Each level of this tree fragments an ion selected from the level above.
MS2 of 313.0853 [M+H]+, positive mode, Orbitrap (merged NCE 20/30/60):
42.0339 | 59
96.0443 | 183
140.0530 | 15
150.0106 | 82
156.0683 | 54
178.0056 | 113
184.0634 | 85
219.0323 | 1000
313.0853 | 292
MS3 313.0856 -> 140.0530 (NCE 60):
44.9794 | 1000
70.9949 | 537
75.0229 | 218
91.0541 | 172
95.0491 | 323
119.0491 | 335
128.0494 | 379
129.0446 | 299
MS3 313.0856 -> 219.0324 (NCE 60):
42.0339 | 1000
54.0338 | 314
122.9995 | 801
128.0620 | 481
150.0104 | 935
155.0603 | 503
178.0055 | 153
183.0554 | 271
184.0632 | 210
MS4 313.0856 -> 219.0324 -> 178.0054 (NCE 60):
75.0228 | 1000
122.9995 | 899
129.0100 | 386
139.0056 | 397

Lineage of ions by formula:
C16H14ClN4O+ -(C5H6N2)-> C11H8ClN2O+ -(C2H3N)-> C9H5ClNO+
1. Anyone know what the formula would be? C16H13ClN4O
2. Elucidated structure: n1ccc(NC(=O)c2cn(C)nc2-c2ccccc2Cl)cc1
